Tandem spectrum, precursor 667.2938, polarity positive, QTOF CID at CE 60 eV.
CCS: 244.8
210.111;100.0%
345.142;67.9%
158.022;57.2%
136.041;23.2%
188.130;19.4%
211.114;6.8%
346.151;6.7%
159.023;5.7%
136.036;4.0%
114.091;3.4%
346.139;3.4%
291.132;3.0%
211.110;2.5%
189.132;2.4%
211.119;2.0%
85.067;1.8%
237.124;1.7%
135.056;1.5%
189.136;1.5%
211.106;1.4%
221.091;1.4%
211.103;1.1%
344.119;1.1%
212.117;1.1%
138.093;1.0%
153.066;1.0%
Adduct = [2M+Na]+
Neutral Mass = 322.1529
Formula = C16H22N2O5
Precursor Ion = C32H44N4NaO10+
Smiles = COC(=O)CCN(CC1CCCO1)C(=O)c1ccc(C)[nH]c1=O
Name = methyl 3-[1-(6-methyl-2-oxo-1,2-dihydropyridin-3-yl)-N-[(oxolan-2-yl)methyl]formamido]propanoate
